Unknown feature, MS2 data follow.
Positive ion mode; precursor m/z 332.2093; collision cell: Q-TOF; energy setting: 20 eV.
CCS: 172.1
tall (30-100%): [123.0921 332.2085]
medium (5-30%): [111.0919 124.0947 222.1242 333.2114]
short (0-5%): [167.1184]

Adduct [M+H]+ -> M = 332.2093 - 1.0073 = 331.2020 Da
Taking C17H25N5O2 from the 16 candidates at 10 ppm (+3.6 ppm error, RDBE 8).
Key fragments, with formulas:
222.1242 C11H16N3O2+, loss of C6H10N2
123.0921 C7H11N2+, loss of C10H15N3O2
111.0919 C6H11N2+, loss of C11H15N3O2
Substructures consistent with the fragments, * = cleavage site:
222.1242 *CNC(=O)C1CCCOC1c1ccnn1C
123.0921 *Cc1c(C)nn(C)c1C
111.0919 *c1c(C)nn(C)c1C
Assigned: (2R,3R)-2-(1-methyl-1H-pyrazol-5-yl)-N-[(1,3,5-trimethyl-1H-pyrazol-4-yl)methyl]oxane-3-carboxamide / C17H25N5O2 / Cc1nn(C)c(C)c1CNC(=O)C1CCCOC1c1ccnn1C
No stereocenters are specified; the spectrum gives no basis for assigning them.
